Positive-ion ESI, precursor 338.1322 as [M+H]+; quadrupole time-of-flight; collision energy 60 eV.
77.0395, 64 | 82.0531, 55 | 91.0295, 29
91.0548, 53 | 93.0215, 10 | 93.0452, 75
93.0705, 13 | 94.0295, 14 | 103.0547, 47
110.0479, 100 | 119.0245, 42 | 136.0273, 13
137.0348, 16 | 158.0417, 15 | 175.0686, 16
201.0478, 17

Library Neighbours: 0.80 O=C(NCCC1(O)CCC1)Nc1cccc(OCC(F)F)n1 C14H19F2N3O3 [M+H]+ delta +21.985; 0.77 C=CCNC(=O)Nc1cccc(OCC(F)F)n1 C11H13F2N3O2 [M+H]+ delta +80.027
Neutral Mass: 337.1238
Formula: C16H17F2N3O3
Precursor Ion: C16H18F2N3O3+
Fragments: 110.0479 C5H6N2O+; 103.0547 C8H7+; 93.0452 C5H5N2+; 91.0548 C7H7+; 82.0531 C4H6N2+
Groups: urea, pyridine, pyrrolidine, furan
Smiles: O=C(Nc1cccc(OCC(F)F)n1)N1CCCC1c1ccco1
